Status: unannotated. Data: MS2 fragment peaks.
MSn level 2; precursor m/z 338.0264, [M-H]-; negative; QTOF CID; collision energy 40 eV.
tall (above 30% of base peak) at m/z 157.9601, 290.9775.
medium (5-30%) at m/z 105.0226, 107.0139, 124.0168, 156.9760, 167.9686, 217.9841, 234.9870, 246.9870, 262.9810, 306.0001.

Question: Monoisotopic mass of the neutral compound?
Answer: 339.0332
Question: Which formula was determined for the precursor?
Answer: C15H13ClNO4S-
Question: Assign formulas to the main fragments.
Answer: 306.0001 C14H9ClNO3S-; 290.9775 C13H6ClNO3S-; 167.9686 C7H3ClNS-
Question: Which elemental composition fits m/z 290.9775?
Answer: C13H6ClNO3S-
Question: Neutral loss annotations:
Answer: CH4O (methanol) to 306.0001
Question: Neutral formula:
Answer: C15H14ClNO4S
Question: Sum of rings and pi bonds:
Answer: 9
Question: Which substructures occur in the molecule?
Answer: ester, amide, methoxy, thioether, benzene ring, furan, aryl chloride
Question: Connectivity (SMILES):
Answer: COC(=O)Cc1occc1C(=O)Nc1ccc(SC)c(Cl)c1
Question: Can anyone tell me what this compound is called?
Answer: methyl 2-(3-{[3-chloro-4-(methylsulfanyl)phenyl]carbamoyl}furan-2-yl)acetate
